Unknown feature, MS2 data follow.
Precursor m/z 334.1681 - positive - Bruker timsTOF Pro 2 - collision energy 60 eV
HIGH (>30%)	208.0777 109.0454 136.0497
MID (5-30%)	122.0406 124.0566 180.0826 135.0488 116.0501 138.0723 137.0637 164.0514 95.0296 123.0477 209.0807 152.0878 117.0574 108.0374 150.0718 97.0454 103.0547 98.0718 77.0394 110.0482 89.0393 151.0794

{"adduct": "[M+H]+", "neutral_mass": "333.1601", "fragments": "208.0777 C11H11FNO2+, 136.0497 C6H6N3O+, 124.0566 C7H7FN+, 122.0406 C7H5FN+, 109.0454 C7H6F+", "formula": "C16H20FN5O2", "smiles": "O=C(NCc1nnc(C)n1C)c1ccc(N2CCOCC2)c(F)c1"}
